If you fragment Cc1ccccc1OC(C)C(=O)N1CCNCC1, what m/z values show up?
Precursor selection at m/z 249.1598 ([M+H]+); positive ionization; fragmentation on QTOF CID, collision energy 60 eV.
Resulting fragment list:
77.039; 5 C6H5+ / 84.081; 3 C5H10N+ / 85.077; 33 C4H9N2+ / 87.092; 4 C4H11N2+ / 91.055; 100 C7H7+ / 107.050; 3 C7H7O+ / 113.108; 2 C6H13N2+ / 115.055; 5 C9H7+
CCS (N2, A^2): 156.4
